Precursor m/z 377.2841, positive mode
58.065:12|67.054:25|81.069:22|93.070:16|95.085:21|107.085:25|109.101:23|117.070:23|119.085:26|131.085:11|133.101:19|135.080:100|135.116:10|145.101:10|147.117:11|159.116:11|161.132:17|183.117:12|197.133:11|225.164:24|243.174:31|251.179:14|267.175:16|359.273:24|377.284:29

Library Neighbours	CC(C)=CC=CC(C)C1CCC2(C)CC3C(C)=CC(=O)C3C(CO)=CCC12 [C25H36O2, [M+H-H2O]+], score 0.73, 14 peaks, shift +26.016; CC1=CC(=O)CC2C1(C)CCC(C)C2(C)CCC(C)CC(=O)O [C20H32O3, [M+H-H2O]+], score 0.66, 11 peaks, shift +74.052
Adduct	[M+H-2H2O]+
Formula	C27H40O3
Fragments	243.174 C17H23O+; 135.080 C9H11O+; 119.085 C9H11+
Name	suprasterol of calcipotriol
Smiles	CC(C=CC(O)C1CC1)C1CCC2C1(C)CCCC21C2CC3=C(CC(O)CC3O)C21
Instrument	Orbitrap ID-X
Collision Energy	NCE 30
